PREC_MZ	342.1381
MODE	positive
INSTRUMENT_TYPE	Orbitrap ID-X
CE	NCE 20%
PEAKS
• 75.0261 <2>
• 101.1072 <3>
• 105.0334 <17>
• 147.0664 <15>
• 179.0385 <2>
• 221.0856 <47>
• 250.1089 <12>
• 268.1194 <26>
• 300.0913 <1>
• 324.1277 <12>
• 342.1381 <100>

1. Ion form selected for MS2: [M+H]+
2. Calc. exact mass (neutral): 341.1310
3. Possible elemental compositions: C16H21ClFN3O2 (+0.6 ppm), C17H19N5OS (-0.6 ppm), C14H17F2N5O3 (+2.6 ppm); 27 CHNOPSFCl formulas within 5 ppm
4. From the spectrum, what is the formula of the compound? C17H19N5OS
5. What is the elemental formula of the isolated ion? C17H20N5OS+
6. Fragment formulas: 268.1194 C14H14N5O+, 250.1089 C14H12N5+, 221.0856 C10H13N4S+, 147.0664 C7H7N4+, 105.0334 C7H5O+
7. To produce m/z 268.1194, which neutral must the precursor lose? C3H6S
8. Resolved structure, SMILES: C(CNC(=O)c1ccccc1)c1nnc2ccc(SC(C)C)nn12
